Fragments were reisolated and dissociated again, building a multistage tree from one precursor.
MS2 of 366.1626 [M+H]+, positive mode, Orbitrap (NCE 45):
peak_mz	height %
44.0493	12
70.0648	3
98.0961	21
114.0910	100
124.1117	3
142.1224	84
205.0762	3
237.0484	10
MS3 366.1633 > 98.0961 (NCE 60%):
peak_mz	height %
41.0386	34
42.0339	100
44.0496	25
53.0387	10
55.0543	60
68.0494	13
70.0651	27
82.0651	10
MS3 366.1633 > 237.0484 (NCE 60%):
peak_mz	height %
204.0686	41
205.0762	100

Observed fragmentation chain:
C21H24N3OS+ -(C15H12N2OS)-> C6H12N+
C21H24N3OS+ -(C7H15NO)-> C14H9N2S+
{"formula": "C21H23N3OS", "class": "Phenothiazines", "smiles": "N#Cc1ccc2c(c1)N(CCCN1CCC(O)CC1)c1ccccc1S2", "name": "periciazine"}
